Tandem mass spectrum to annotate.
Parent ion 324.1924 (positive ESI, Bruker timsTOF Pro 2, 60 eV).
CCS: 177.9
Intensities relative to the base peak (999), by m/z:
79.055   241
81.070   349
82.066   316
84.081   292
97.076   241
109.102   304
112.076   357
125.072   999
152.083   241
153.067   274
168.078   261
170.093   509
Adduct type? [M+H]+
Formula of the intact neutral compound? C16H25N3O4
Translate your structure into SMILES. CC(C)C1OCCCC1C(=O)N1CCC(c2n[nH]c(=O)o2)CC1
Title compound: rac-5-{1-[(2R,3R)-2-(propan-2-yl)oxane-3-carbonyl]piperidin-4-yl}-2,3-dihydro-1,3,4-oxadiazol-2-one
